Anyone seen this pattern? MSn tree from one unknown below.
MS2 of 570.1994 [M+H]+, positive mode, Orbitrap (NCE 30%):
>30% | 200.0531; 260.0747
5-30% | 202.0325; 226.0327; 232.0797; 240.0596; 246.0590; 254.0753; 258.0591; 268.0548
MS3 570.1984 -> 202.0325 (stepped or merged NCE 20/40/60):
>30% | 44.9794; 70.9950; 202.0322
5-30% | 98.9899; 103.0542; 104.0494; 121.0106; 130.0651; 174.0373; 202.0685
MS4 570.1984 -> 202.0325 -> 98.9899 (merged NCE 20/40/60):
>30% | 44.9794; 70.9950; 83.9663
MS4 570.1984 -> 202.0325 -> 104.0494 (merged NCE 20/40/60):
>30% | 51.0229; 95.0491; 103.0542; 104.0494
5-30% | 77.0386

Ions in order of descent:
C31H32N5O2S2+ -(C20H24N4OS)-> C11H8NOS+ -(C4H2OS)-> C7H6N+
Formula: C31H31N5O2S2
Class: Anilides
Smiles: COCCCc1sc(-c2ccccc2)nc1C(=O)Nc1ccccc1-c1nc2cc(CN3CCCC3)cnc2s1
